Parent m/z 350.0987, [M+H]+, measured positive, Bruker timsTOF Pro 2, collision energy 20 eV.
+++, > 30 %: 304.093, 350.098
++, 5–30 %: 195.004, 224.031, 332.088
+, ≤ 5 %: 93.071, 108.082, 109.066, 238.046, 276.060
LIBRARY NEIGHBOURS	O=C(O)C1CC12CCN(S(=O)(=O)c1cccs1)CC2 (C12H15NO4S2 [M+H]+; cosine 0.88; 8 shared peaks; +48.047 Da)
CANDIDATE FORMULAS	C13H17F2N3O4S (+1.8 ppm), C14H13F2N7S (-2.0 ppm), C11H20ClF3N3O2P (-5.6 ppm), C11H17ClFN7OS (+7.6 ppm); 97 CHNOPSFCl formulas within 10 ppm
FORMULA	C13H17F2N3O4S
FRAGMENTS	332.088 C13H16F2N3O3S+, 304.093 C12H16F2N3O2S+, 238.046 C7H10F2N3O2S+, 224.031 C6H8F2N3O2S+, 195.004 C5H5F2N2O2S+
SMILES	O=C(O)C1CC12CCN(S(=O)(=O)c1cnn(CC(F)F)c1)CC2
